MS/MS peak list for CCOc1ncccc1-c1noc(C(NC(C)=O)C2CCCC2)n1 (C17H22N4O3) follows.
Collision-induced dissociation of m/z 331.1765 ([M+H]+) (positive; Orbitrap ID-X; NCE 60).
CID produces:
56.0493	2	C3H6N+
60.0441	3	C2H6NO+
79.0539	6	C6H7+
81.0695	43	C6H9+
98.0961	100	C6H12N+
108.0553	2	C5H6N3+
118.0397	3	C6H4N3+
121.0393	2
136.0502	34	C6H6N3O+
